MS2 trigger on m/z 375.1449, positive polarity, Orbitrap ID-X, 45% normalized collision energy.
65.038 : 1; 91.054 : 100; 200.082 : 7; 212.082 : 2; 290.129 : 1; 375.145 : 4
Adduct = [M+H]+
Neutral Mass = 374.1379
Candidate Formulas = C13H28ClFN4OS2 (-0.2 ppm), C21H18N4O3 (-0.7 ppm), C14H18N10OS (-2.5 ppm), C14H15FN10O2 (+3.4 ppm); 52 CHNOPSFCl formulas within 5 ppm
Formula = C21H18N4O3
Fragments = 91.054 C7H7+
Diagnostic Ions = 91.054 = benzyl/tropylium
Smiles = Cc1ccccc1-n1ncc2c(=O)n(CC(=O)OCc3ccccc3)cnc21
